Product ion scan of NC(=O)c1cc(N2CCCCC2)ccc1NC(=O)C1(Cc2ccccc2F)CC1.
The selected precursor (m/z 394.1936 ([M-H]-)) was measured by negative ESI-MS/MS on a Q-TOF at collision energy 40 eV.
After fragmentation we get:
**+++ 30-100%** 376.1850, 356.1781, 328.1464, 293.1100, 268.1462, 244.0645, 200.1195, 172.0769
**++ 5-30%** 330.1981, 328.1828, 300.1510, 175.1242
CCS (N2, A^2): 205.3
